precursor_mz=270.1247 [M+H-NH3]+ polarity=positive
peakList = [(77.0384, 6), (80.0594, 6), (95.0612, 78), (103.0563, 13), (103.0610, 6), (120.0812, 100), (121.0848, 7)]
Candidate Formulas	C7H20ClFN8O (+2.5 ppm), C15H18N4O2 (+3.5 ppm), C7H23ClN8S (-5.3 ppm), C10H24FN2O4P (-6.3 ppm); 22 CHNOPSFCl formulas within 10 ppm
Formula	C15H18N4O2
Precursor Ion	C15H16N3O2+
Diagnostic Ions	77.0384 = phenyl
Groups	amide, benzene ring, pyrazole
Smiles	Cn1cc(CC(=O)NC(C)(C(N)=O)c2ccccc2)cn1
Instrument	Bruker timsTOF Pro 2
Collision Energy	60 eV
Ccs	163.0
